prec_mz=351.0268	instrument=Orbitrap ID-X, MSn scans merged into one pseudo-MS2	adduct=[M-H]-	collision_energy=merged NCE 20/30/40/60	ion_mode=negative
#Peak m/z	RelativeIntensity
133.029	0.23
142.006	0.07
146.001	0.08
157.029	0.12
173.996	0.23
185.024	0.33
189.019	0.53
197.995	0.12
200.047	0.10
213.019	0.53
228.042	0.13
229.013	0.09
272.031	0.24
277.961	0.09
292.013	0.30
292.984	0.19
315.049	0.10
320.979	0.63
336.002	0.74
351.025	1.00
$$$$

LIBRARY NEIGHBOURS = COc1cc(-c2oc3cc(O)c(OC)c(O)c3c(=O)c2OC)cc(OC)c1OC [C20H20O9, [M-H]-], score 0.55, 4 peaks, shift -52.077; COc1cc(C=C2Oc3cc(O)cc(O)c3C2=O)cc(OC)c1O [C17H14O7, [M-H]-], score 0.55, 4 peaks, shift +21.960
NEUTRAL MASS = 352.0350
CANDIDATE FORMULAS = C15H8ClF3N4O (+0.6 ppm), C14H8F3N4O2P (+1.1 ppm), C15H16ClF3S2 (+1.9 ppm), C16H13ClO7 (-2.6 ppm), C13H13ClN6S2 (+2.6 ppm); 78 CHNOPSFCl formulas within 5 ppm
FORMULA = C16H13ClO7
CLASS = Phenylpropanoids and polyketides / Isocoumarins and derivatives
NP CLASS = Shikimates and Phenylpropanoids / Coumarins
SMILES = COC1=C(Cl)C(C)(O)c2c(oc(=O)c3c(O)cc(OC)cc23)C1=O
NAME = (1R)-2-chloro-1,7-dihydroxy-3,9-dimethoxy-1-methylbenzo[c]chromene-4,6-dione
